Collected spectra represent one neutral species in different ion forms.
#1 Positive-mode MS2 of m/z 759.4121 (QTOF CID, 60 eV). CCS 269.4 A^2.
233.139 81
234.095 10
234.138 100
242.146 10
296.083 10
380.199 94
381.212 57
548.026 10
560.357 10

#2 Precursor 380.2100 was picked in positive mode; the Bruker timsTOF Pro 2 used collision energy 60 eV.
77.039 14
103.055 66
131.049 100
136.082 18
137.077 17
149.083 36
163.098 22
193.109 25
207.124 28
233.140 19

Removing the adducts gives 379.2024 from 759.4121 as [2M+H]+, 379.2027 from 380.2100 as [M+H]+.
1. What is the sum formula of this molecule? C21H25N5O2
2. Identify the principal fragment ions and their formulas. from the [2M+H]+ precursor, 233.139 C12H17N4O+
3. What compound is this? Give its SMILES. c1cccc2c1C(C(=O)N1CCN(c3cc(N4CCOCC4)ncn3)CC1)C2
